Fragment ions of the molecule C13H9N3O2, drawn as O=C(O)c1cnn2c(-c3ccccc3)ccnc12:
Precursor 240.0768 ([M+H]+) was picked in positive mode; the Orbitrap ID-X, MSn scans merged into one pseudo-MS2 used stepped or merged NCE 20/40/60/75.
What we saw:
mass_to_charge:63.0229; abundance:139
mass_to_charge:95.0491; abundance:146
mass_to_charge:103.0542; abundance:263
mass_to_charge:113.0385; abundance:311
mass_to_charge:115.0542; abundance:442
mass_to_charge:128.0495; abundance:151
mass_to_charge:140.0495; abundance:999
mass_to_charge:240.0768; abundance:920; annotation:C13H10N3O2+
